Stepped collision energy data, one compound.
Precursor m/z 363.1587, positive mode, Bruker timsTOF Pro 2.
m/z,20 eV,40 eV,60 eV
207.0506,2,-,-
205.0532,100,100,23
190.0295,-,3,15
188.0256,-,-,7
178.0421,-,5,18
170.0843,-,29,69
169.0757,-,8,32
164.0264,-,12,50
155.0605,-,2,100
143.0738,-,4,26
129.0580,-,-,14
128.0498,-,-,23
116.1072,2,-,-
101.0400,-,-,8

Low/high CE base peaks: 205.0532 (C11H10ClN2+) / 155.0605 (C10H7N2+).
adduct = [M+H]+
fragments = 205.0532 C11H10ClN2+; 170.0843 C11H10N2+; 169.0757 C11H9N2+; 155.0605 C10H7N2+
formula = C18H23ClN4O2
smiles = Cn1ccc(C(NC(=O)NC2CCCCC2O)c2ccc(Cl)cc2)n1
